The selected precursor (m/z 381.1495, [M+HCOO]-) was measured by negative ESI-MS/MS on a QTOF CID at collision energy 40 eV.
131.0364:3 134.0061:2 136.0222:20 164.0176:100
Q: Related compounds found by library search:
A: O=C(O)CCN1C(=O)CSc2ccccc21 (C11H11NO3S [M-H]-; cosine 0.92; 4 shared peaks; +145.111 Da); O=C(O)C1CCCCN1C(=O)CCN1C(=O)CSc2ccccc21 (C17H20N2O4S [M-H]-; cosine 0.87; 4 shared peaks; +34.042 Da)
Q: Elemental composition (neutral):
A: C17H24N2O3S
Q: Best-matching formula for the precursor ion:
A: C18H25N2O5S-
Q: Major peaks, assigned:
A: 164.0176 C8H6NOS-, 136.0222 C7H6NS-
Q: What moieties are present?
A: amide, lactam, alcohol, thioether, benzene ring
Q: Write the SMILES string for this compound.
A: CC(C)C(C)(O)CNC(=O)CCN1C(=O)CSc2ccccc21
